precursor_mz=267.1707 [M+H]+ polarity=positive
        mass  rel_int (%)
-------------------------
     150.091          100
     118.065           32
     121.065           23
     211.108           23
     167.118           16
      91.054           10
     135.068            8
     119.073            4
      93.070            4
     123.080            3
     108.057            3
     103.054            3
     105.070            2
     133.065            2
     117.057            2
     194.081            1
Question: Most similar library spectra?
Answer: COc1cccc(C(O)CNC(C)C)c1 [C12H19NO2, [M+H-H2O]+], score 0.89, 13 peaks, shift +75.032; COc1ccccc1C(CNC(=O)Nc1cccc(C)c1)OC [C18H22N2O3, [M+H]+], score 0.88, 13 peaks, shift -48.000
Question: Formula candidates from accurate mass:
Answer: C7H22N8OS (-1.1 ppm), C14H22N2O3 (+1.4 ppm), C12H24F2N2S (+2.2 ppm), C11H23FN2O4 (-2.9 ppm), C12H27O4P (-4.8 ppm); 6 CHNOPSFCl formulas within 5 ppm
Question: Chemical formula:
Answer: C14H22N2O3
Question: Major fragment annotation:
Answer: 150.091 C9H12NO+; 121.065 C8H9O+; 118.065 C8H8N+
Question: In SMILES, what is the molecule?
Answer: COc1ccccc1C(CN)NC(=O)OC(C)(C)C
Question: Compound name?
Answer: tert-Butyl (R)-(2-amino-1-(2-methoxyphenyl)ethyl)carbamate
Question: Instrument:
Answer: Orbitrap ID-X
Question: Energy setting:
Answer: merged NCE 15/20/60
